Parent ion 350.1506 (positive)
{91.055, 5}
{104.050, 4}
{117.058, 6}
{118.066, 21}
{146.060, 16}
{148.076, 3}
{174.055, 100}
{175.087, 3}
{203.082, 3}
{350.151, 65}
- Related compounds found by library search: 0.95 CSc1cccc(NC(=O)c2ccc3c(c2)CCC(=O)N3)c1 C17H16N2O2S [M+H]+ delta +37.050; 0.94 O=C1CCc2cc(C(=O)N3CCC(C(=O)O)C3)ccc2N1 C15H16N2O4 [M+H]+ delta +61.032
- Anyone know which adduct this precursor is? [M+H]+
- Give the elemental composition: C20H19N3O3
- Assign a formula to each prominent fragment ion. 174.055 C10H8NO2+; 146.060 C9H8NO+; 118.066 C8H8N+; 117.058 C8H7N+; 91.055 C7H7+
- Which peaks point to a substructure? 91.055 = benzyl/tropylium
- In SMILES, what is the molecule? O=C1CCc2cc(C(=O)Nc3ccc(N4CCCC4=O)cc3)ccc2N1
- Instrument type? Bruker timsTOF Pro 2
- Energy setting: stepped 20/40/60 eV
- Collision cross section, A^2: 196.0
